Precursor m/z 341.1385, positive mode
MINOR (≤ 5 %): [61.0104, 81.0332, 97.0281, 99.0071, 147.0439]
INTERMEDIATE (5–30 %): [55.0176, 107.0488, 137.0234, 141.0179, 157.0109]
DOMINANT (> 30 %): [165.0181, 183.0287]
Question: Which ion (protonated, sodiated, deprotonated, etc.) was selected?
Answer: [M+H]+
Question: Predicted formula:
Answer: C20H20O5
Question: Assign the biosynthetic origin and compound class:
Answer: Shikimates and Phenylpropanoids > Flavonoids
Question: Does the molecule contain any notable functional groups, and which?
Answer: ketone, phenol, benzene ring, prenyl
Question: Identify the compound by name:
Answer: 8-Prenylnaringenin
Question: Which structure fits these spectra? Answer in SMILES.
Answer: CC(C)=CCc1c(O)cc(O)c2c1OC(c1ccc(O)cc1)CC2=O
Question: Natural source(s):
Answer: Humulus lupulus, Sophora tomentosa, Sophora flavescens and others
Question: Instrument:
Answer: Orbitrap ID-X
Question: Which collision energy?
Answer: NCE 60%
